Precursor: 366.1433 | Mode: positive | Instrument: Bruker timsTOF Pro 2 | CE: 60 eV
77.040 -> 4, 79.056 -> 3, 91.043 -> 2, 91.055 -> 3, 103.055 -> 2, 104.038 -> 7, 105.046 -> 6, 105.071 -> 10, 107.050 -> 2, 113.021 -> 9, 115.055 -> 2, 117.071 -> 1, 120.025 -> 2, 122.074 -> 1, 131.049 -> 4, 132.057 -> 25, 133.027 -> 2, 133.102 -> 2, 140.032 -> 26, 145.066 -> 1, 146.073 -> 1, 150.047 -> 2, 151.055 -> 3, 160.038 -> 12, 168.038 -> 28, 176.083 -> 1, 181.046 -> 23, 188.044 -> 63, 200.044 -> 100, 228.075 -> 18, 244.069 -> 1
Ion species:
[M+H]+
Identify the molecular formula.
C18H18F3N3O2
Detected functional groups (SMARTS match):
alcohol, benzene ring, pyridine, pyrazole, trifluoromethyl
Structural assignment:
Cc1cc(C)cc(OCC(O)Cn2nc(C(F)(F)F)c3cnccc32)c1
